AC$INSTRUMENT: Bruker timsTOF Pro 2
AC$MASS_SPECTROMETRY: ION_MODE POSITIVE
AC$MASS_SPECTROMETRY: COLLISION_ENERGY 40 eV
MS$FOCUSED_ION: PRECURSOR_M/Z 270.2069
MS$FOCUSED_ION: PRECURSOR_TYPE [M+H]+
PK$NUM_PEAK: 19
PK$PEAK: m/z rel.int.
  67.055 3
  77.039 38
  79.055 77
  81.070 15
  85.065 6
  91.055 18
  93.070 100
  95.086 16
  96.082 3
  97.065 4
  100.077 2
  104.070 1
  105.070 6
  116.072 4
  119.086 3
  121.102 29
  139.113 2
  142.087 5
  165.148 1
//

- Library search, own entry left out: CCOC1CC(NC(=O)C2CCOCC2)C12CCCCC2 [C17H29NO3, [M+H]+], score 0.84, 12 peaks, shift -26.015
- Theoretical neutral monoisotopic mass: 269.1991
- Give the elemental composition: C15H27NO3
- Assign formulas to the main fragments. 93.070 C7H9+; 79.055 C6H7+; 77.039 C6H5+
- SMILES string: CCOC1CC(N(C)CCC(=O)O)C12CCCCC2
- Library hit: 3-({3-ethoxyspiro[3.5]nonan-1-yl}(methyl)amino)propanoic acid
